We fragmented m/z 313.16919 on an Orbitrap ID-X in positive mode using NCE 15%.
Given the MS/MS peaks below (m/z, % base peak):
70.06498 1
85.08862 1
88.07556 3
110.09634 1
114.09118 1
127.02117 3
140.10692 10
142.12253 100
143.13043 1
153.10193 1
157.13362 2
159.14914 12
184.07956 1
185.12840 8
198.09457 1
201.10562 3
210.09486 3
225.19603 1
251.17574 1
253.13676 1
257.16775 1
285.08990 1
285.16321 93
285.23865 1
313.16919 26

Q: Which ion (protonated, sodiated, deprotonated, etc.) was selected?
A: [M+H]+
Q: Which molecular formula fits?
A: C14H24N4O2S
Q: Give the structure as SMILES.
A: CCCc1nnsc1C(=O)NC1CCN(CCOC)CC1
